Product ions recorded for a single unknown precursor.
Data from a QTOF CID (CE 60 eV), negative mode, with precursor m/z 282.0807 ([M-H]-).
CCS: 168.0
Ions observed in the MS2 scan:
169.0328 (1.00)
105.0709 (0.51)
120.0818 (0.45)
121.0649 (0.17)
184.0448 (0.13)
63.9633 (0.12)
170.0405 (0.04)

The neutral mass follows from [M-H]- as 282.0807 + 1.0073 = 283.0880 Da.
Against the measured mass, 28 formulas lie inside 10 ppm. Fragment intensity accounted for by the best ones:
C13H17NO4S +0.5 ppm, 100%
C10H18FNO5S -3.5 ppm, 100%
C8H18ClN5O2S +3.5 ppm, 100%
Candidate C13H17NO4S preferred (+0.5 ppm, RDBE 6); candidates such as C10H18FNO5S achieve the same coverage only with more heteroatom kinds.
How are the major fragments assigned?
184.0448 C8H10NO2S-, loss of C5H6O2
170.0405 C8H10O2S-, loss of C5H6NO2
169.0328 C8H9O2S-, loss of C5H7NO2
105.0709 C8H9-, loss of C5H7NO4S
63.9633 O2S-, loss of C13H16NO2
Bond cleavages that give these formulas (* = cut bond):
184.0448 *N(*)S(=O)(=O)c1ccc(C)c(C)c1
170.0405 *S(=O)(=O)c1ccc(C)c(C)c1
169.0328 *S(=O)(=O)c1ccc(C)c(C)c1
105.0709 *c1ccc(C)c(C)c1
Identity: 1-(3,4-dimethylbenzenesulfonyl)pyrrolidine-3-carboxylic acid, C13H17NO4S, structure Cc1ccc(S(=O)(=O)N2CCC(C(=O)O)C2)cc1C.
